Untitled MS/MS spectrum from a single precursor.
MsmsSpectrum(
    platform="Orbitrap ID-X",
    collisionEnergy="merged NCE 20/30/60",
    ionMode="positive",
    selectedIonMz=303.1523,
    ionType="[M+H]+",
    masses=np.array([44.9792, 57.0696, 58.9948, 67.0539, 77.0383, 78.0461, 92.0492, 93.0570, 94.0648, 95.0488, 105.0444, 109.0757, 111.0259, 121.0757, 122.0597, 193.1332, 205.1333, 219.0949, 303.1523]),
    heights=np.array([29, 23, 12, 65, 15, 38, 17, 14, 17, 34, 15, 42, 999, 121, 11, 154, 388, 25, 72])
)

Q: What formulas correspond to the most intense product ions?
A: 205.1333 C12H17N2O+; 193.1332 C11H17N2O+; 111.0259 C6H7S+
Q: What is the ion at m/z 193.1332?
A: C11H17N2O+
Q: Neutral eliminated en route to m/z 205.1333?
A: C5H6S
Q: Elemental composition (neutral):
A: C17H22N2OS
Q: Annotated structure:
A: CCCCC(=O)Nc1ccc(NCc2ccc(C)s2)cc1
